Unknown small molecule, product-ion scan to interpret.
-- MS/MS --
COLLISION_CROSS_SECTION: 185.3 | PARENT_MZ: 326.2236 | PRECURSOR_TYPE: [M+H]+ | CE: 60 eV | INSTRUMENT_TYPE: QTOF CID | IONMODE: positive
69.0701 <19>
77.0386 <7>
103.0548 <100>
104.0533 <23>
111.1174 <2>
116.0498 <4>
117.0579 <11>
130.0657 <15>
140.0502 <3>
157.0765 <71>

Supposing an [M+H]+ ion, M works out to 326.2236 - 1.0073 = 325.2163 Da.
We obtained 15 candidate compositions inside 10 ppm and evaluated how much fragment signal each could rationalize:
C17H28FN3O2 -0.7 ppm, 54%
C18H32NO2P -2.3 ppm, 54%
C20H27N3O +2.8 ppm, 91%
C13H24FN9 +7.5 ppm, 62%
C17H31N3OS -7.6 ppm, 63%
Consensus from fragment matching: C20H27N3O (+2.8 ppm error, RDBE 9).
Explained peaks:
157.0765 C10H9N2+, loss of C10H19NO
140.0502 C10H6N+, loss of C10H22N2O
103.0548 C8H7+, loss of C12H21N3O
77.0386 C6H5+, loss of C14H23N3O; phenyl
69.0701 C5H9+, loss of C15H19N3O
Substructure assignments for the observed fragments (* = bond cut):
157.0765 *Cc1nc(-c2ccccc2)c[nH]1
77.0386 *c1ccccc1
69.0701 *C1CCCC1
Which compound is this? 2-cyclopentyl-N,2-dimethyl-N-[(4-phenyl-1H-imidazol-2-yl)methyl]propanamide, C20H27N3O, SMILES CN(Cc1nc(-c2ccccc2)c[nH]1)C(=O)C(C)(C)C1CCCC1.
